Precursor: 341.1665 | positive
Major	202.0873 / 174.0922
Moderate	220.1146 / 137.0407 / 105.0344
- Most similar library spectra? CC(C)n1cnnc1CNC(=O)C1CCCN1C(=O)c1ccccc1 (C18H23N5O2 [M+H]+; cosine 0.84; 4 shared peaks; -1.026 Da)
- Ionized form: [M+H]+
- Possible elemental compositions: C12H23ClF2N6O (+0.7 ppm), C20H21FN2O2 (+1.5 ppm), C17H25ClF4 (+3.3 ppm), C15H22ClFN6 (+4.0 ppm), C11H25ClN6O4 (-9.9 ppm); 47 CHNOPSFCl formulas within 10 ppm
- What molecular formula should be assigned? C20H21FN2O2
- What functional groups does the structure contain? amide, benzene ring, pyrrolidine, aryl fluoride
- Canonical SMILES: O=C(NCCc1cccc(F)c1)C1CCCN1C(=O)c1ccccc1
- MS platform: Bruker timsTOF Pro 2
- Which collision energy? 20 eV
- CCS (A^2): 176.7
